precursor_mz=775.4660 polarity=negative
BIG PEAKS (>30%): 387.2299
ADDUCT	[2M-H]-
FORMULA	C22H32N2O4
FRAGMENTS	387.2299 C22H31N2O4-
INSTRUMENT	Bruker timsTOF Pro 2
COLLISION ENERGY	40 eV
CCS	284.5
